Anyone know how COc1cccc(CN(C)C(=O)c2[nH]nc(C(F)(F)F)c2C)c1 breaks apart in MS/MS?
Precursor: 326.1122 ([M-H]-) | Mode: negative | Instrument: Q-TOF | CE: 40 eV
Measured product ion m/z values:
Dominant [30-100%]: 176.0206, 79.0312, 134.0616, 148.0255, 326.1139, 149.0328
Intermediate [5-30%]: 204.0390, 296.0670, 118.0301, 311.0899, 306.1068, 205.0468, 129.0272, 253.0595, 120.0455, 281.0556
